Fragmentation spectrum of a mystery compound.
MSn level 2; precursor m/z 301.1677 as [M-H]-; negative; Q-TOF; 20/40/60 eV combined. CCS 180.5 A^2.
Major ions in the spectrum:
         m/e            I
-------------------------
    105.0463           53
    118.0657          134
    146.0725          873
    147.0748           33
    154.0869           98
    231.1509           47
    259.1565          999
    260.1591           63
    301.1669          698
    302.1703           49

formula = C16H22N4O2
groups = amide; benzene ring; pyrazole
smiles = CC(=O)NC(CC(C)C)C(=O)Nc1cc(C)c2cn[nH]c2c1
